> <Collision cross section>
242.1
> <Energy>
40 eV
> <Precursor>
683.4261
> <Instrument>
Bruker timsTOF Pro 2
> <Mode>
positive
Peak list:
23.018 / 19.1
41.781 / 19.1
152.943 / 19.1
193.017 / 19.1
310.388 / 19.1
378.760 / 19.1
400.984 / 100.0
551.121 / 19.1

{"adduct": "[2M+H]+", "formula": "C20H27N3O2"}
